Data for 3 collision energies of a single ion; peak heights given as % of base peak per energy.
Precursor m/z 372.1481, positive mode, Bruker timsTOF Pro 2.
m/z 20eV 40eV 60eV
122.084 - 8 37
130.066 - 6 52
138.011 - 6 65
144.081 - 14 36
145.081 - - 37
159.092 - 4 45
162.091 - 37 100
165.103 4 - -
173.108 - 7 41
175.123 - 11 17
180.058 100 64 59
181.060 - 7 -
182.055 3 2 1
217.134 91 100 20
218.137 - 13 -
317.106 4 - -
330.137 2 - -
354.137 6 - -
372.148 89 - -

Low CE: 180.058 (C10H11ClN+) most intense. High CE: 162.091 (C10H12NO+) most intense.
ADDUCT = [M+H]+
FRAGMENTS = 217.134 C13H17N2O+, 180.058 C10H11ClN+, 175.123 C11H15N2+, 173.108 C11H13N2+, 162.091 C10H12NO+, 159.092 C10H11N2+, 144.081 C10H10N+, 138.011 C7H5ClN+
FORMULA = C20H22ClN3O2
SMILES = CC(=O)N(C)c1cccc(NC2CCCN(c3ccccc3Cl)C2=O)c1
